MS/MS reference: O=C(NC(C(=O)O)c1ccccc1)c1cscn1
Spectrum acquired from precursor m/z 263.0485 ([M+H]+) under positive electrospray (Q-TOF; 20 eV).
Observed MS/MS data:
79.054  3.7 [C6H7+]
107.049  9.9 [C7H7O+]
111.985  36.6 [C4H2NOS+]
129.011  13.9 [C4H5N2OS+]
135.044  26.5 [C8H7O2+]
217.044  100.0 [C11H9N2OS+]
